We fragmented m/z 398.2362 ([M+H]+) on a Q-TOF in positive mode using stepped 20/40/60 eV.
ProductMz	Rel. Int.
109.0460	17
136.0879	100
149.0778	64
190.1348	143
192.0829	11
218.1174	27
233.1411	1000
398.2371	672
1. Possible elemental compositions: C14H30ClF2N9 (+2.1 ppm), C22H28FN5O (+2.9 ppm), C19H38ClFNO2P (-5.9 ppm), C20H38Cl2FNO (-6.4 ppm), C15H33FN5O4P (+8.8 ppm); 45 CHNOPSFCl formulas within 10 ppm
2. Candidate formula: C22H28FN5O
3. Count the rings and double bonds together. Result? 11
4. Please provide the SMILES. CCc1cc(N2CCC(NC(=O)N3CCCC3c3cccc(F)c3)CC2)ncn1
5. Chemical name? N-[1-(6-ethylpyrimidin-4-yl)piperidin-4-yl]-2-(3-fluorophenyl)pyrrolidine-1-carboxamide
